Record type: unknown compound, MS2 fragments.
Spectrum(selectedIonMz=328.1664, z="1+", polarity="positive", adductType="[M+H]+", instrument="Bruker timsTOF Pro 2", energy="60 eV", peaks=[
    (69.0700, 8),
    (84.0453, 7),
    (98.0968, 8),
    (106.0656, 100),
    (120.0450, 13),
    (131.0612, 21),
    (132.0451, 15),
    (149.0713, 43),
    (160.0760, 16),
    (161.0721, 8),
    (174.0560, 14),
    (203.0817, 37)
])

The [M+H]+ assignment implies a neutral mass of 328.1664 - 1.0073 = 327.1591 Da.
Against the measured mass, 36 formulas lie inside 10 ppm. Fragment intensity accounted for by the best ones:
C11H21N9OS +0.4 ppm, 100%
C18H21N3O3 +2.5 ppm, 100%
C13H22ClN7O +5.2 ppm, 100%
C12H22N7O2P +5.7 ppm, 100%
C11H18FN9O2 +7.3 ppm, 100%
Tied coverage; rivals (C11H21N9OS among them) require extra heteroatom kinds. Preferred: C18H21N3O3, +2.5 ppm, RDBE 10.
Taking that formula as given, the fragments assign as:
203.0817 C11H11N2O2+, loss of C7H11NO
174.0560 C10H8NO2+, loss of C8H14N2O
160.0760 C10H10NO+, loss of C8H12N2O2
149.0713 C8H9N2O+, loss of C10H13NO2
132.0451 C8H6NO+, loss of C10H16N2O2
131.0612 C8H7N2+, loss of C10H15NO3
106.0656 C7H8N+, loss of C11H14N2O3
Structural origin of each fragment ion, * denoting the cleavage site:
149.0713 *Nc1ccc2c(c1)C(=O)NC2
132.0451 *c1ccc2c(c1)C(=O)NC2
The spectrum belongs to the C18H21N3O3 compound O=C1CC(C(=O)Nc2ccc3c(c2)C(=O)NC3)CN1C1CCCC1.
